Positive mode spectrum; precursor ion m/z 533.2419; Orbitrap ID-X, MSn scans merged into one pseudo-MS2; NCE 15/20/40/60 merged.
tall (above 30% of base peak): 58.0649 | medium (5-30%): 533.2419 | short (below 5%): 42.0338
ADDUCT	[M+H]+
FORMULA	C27H29FN8O3
FRAGMENTS	58.0649 C3H8N+
CLASS	Organic acids and derivatives > Carboxylic acids and derivatives > Amino acids, peptides, and analogues
SMILES	CNC(=O)c1c(F)cccc1Nc1nc(Nc2cc3c(cc2OC)CCN3C(=O)CN(C)C)nc2[nH]ccc12
